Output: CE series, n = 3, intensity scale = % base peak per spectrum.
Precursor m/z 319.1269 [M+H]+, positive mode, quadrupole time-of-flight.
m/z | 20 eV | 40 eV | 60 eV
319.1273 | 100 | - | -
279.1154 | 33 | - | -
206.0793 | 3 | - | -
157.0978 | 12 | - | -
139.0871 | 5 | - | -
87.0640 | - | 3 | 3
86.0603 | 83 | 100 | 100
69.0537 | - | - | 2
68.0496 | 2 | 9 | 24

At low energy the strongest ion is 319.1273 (C14H18F3N2O3+), but at high energy 86.0603 (C4H8NO+) outgrows it.
{"fragments": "279.1154 C14H16FN2O3+, 157.0978 C7H13N2O2+, 86.0603 C4H8NO+, 68.0496 C4H6N+", "formula": "C14H17F3N2O3", "smiles": "O=C(NCCOc1ccc(C(F)(F)F)cc1)C1CC(O)CN1", "name": "4-hydroxy-N-{2-[4-(trifluoromethyl)phenoxy]ethyl}pyrrolidine-2-carboxamide"}
